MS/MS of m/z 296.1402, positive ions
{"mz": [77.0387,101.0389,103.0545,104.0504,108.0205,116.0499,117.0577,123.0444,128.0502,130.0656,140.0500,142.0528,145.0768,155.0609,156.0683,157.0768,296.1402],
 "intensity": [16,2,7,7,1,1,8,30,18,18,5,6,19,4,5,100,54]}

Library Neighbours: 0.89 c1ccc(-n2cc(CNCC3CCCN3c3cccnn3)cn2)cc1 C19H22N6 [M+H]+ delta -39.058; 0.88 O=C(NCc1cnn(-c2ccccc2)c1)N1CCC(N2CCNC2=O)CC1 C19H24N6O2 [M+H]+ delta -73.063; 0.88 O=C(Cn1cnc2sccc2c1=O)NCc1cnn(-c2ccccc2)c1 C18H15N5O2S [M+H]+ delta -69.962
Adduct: [M+H]+
Formula: C17H17N3O2
Fragments: 157.0768 C10H9N2+, 145.0768 C9H9N2+, 123.0444 C7H7O2+
Diagnostic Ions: 77.0387 = phenyl
Name: 5-ethyl-N-[(1-phenyl-1H-pyrazol-4-yl)methyl]furan-2-carboxamide
Smiles: CCc1ccc(C(=O)NCc2cnn(-c3ccccc3)c2)o1
Instrument: Bruker timsTOF Pro 2
Collision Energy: 20/40/60 eV combined
Ccs: 178.3
